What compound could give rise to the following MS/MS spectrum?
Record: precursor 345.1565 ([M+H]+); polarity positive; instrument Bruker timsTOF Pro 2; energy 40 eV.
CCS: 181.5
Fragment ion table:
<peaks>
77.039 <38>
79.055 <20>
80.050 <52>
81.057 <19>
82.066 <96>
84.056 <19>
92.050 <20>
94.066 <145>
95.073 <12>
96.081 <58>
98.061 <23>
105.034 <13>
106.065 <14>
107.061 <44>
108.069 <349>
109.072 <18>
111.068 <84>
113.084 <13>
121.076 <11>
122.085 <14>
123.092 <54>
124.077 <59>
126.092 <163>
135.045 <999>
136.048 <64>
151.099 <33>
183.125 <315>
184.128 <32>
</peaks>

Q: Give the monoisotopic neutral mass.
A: 344.1485
Q: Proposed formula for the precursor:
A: C17H21N4O4+
Q: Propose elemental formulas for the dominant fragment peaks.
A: 183.125 C8H15N4O+, 135.045 C8H7O2+, 108.069 C6H8N2+
Q: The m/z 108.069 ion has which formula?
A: C6H8N2+
Q: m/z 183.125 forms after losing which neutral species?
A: C9H6O3
Q: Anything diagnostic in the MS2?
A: 135.045 = methylenedioxybenzyl or methoxybenzoyl; 77.039 = phenyl
Q: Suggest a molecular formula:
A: C17H20N4O4
Q: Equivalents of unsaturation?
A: 10
Q: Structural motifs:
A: amide, methoxy, benzene ring, pyrrolidine
Q: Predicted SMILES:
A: COC1CN(C(=O)Cc2ccc3c(c2)OCO3)CC1c1cn(C)nn1
